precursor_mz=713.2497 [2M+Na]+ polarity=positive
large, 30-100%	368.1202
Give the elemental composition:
C15H18F3N3O3
MS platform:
Bruker timsTOF Pro 2
Which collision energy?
40 eV
CCS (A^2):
241.9
